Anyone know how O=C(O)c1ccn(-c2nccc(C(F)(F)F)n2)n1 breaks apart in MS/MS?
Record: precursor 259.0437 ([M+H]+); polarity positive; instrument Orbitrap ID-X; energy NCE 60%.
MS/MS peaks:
  [165.027,1000]
  [259.044,289] = C9H6F3N4O2+
  [97.020,115]
  [148.024,111] = C5H3F3N2+
  [147.017,109] = C5H2F3N2+
  [163.042,95]
  [211.043,85] = C8H5F2N4O+
  [189.039,77]
  [143.025,74]
  [161.046,65] = C7H5N4O+
  [68.995,57] = CF3+
